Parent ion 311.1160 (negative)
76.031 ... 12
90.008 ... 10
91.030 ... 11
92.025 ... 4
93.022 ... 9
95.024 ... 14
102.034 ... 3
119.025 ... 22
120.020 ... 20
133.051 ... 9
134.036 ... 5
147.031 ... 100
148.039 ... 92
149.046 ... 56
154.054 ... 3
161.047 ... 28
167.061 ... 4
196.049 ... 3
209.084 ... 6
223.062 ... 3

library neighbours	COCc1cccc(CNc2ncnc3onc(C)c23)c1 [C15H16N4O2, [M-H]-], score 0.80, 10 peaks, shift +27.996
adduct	[M-H]-
formula	C16H16N4O3
rdbe	11
smiles	c1cc(CNc2ncnc3onc(C)c23)ccc1C(=O)OCC
name	ethyl 4-[({3-methyl-[1,2]oxazolo[5,4-d]pyrimidin-4-yl}amino)methyl]benzoate
instrument	Bruker timsTOF Pro 2
collision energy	60 eV
ccs	191.0
